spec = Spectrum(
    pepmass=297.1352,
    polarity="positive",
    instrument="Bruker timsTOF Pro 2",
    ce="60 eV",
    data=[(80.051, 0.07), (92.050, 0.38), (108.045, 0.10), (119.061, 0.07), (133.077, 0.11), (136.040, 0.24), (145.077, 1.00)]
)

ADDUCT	[M+H]+
FORMULA	C16H16N4O2
SMILES	Cc1ccc(C(=O)NCCc2nc3ccccc3[nH]2)c(=O)[nH]1
NAME	N-[2-(1H-1,3-benzodiazol-2-yl)ethyl]-6-methyl-2-oxo-1,2-dihydropyridine-3-carboxamide
